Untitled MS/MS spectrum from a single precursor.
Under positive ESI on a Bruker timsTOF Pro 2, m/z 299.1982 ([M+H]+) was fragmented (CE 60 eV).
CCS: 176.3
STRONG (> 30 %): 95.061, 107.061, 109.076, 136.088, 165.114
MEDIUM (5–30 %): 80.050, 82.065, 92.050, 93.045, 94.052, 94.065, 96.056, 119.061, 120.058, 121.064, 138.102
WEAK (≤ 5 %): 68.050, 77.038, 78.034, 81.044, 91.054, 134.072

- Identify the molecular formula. C16H22N6
- In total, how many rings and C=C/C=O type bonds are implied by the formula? 9
- Molecular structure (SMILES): CN(C)c1cc(C)nc(N2CCc3c(ncn3C3CC3)C2)n1
